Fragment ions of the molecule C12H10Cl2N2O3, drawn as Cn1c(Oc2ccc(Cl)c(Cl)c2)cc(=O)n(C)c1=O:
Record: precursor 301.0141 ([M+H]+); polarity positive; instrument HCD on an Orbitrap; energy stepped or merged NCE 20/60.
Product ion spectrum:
**S, over 30%** 301.014
**M, 5 to 30%** 72.044,82.028,157.061,172.967
**W, up to 5%** 58.028,108.984,158.976,162.971,173.987,181.029,201.982
